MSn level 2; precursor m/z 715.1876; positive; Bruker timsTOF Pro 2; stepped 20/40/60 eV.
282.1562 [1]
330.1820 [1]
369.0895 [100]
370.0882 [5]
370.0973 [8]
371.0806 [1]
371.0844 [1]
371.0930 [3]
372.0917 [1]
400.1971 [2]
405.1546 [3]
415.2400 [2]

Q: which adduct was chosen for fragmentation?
[2M+Na]+
So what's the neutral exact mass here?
346.0987
Identify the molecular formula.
C17H18N2O4S
